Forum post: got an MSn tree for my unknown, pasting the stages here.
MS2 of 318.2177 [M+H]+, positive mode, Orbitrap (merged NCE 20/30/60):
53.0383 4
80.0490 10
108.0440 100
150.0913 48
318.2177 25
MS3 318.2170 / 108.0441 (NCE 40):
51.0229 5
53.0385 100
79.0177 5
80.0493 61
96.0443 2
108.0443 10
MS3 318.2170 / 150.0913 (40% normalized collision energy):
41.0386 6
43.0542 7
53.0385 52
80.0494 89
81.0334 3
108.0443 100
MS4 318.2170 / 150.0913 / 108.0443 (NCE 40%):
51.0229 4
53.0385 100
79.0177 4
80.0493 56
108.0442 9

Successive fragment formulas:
C18H28N3O2+, minus C12H22N2O gives C6H6NO+
C18H28N3O2+, minus C9H16N2O gives C9H12NO+, minus C3H6 gives C6H6NO+
FORMULA	C18H27N3O2
SMILES	N1(Cc2ccc(OCCC)nc2)CCC(NC(=O)C2CCC2)C1
NAME	N-{1-[(6-PROPOXYPYRIDIN-3-YL)METHYL]PYRROLIDIN-3-YL}CYCLOBUTANECARBOXAMIDE
